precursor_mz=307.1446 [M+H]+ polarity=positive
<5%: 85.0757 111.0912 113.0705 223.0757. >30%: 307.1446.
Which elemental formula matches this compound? C19H18N2O2. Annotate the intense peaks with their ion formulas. 85.0757 C4H9N2+. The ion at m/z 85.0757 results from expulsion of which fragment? C15H10O2. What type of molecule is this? Organoheterocyclic compounds > Diazinanes > Piperazines. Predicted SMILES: O=c1cc(N2CCNCC2)oc2c(-c3ccccc3)cccc12. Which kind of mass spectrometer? Orbitrap ID-X. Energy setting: NCE 20.
